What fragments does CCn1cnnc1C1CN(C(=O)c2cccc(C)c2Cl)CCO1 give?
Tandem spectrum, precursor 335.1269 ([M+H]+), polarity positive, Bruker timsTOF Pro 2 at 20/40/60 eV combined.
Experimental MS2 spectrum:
strong (>30%): 125.016 [C7H6Cl+] 153.011 [C8H6ClO+] 335.128 [C16H20ClN4O2+]
medium (5-30%): 89.039 [C7H5+] 238.064 [C12H13ClNO2+]
weak (<5%): 99.000
